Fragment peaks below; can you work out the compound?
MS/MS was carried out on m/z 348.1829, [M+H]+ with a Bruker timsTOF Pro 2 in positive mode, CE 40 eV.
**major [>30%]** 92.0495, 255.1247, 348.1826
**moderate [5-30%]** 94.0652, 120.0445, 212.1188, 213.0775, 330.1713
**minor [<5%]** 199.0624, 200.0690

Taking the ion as [M+H]+, the neutral mass is 348.1829 - 1.0073 = 347.1756 Da.
Of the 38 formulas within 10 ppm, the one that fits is C20H21N5O (+2.9 ppm, RDBE 13).
Fragment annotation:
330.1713 C20H20N5+, loss of water (H2O)
255.1247 C14H15N4O+, loss of C6H7N
213.0775 C11H9N4O+, loss of C9H13N
212.1188 C13H14N3+, loss of C7H8N2O
120.0445 C7H6NO+, loss of C13H16N4
94.0652 C6H8N+, loss of C14H14N4O
92.0495 C6H6N+, loss of C14H16N4O
Possible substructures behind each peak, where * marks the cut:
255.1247 *C(=O)Nc1cccc(-c2nnc3n2CCCCC3)c1
212.1188 *c1cccc(-c2nnc3n2CCCCC3)c1
120.0445 *C(=O)c1cccc(C)n1
94.0652 *c1cccc(C)n1
All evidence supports C20H21N5O with the connectivity Cc1cccc(C(=O)Nc2cccc(-c3nnc4n3CCCCC4)c2)n1.
